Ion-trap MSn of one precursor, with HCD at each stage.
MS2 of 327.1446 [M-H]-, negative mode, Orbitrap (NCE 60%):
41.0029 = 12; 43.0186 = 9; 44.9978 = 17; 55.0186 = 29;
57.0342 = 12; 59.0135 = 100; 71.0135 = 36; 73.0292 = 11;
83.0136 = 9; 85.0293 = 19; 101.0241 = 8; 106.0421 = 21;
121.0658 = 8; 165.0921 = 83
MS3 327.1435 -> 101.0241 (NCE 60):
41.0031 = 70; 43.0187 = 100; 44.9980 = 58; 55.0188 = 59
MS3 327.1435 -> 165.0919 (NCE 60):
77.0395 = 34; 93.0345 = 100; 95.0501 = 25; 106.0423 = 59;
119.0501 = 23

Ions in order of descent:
C16H23O7- -(C12H18O4)-> C4H5O3-
C16H23O7- -(C6H10O5)-> C10H13O2-
Q: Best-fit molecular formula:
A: C16H24O7
Q: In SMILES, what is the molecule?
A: CC(O)CCc1ccc(OC2OC(CO)C(O)C(O)C2O)cc1
